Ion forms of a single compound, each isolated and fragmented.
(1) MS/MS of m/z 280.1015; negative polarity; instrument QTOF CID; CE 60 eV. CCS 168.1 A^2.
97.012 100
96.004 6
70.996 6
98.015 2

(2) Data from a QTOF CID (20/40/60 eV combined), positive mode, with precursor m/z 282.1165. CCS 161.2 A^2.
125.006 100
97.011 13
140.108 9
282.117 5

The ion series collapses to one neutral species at 281.1088 from 280.1015 as [M-H]-; 281.1092 from 282.1165 as [M+H]+.
- What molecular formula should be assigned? C14H19NO3S
- Assign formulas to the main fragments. from the [M-H]- precursor, 97.012 C5H5S-; 96.004 C5H4S-
- What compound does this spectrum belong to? 3-[1-(4-methylthiophene-3-carbonyl)piperidin-2-yl]propanoic acid
- Structure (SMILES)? Cc1cscc1C(=O)N1CCCCC1CCC(=O)O
